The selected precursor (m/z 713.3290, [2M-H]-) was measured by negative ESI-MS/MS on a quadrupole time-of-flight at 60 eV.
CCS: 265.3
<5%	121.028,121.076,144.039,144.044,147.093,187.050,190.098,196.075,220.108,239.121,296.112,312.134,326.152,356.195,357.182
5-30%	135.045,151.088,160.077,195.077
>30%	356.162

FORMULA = C19H23N3O4
PRECURSOR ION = C38H45N6O8-
FRAGMENTS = 356.162 C19H22N3O4-, 195.077 C9H11N2O3-, 160.077 C10H10NO-, 151.088 C8H11N2O-, 135.045 C8H7O2-
SMILES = Cn1cc(C(=O)N2CCOC(c3cccc(O)c3)C2)c(C2CCOC2)n1
